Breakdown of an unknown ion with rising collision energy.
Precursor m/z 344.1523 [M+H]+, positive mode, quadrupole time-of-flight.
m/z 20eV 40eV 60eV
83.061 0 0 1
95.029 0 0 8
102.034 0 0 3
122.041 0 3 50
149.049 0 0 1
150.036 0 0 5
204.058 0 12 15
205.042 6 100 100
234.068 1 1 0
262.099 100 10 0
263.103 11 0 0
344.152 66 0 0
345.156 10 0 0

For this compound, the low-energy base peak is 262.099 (C13H13FN3O2+) and the high-energy base peak is 205.042 (C10H6FN2O2+).
1. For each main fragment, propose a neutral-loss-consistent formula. 262.099 C13H13FN3O2+, 205.042 C10H6FN2O2+, 204.058 C10H7FN3O+
2. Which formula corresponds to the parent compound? C17H18FN5O2
3. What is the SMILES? Cc1nccn1CCCNC(=O)c1nn(-c2ccccc2F)cc1O
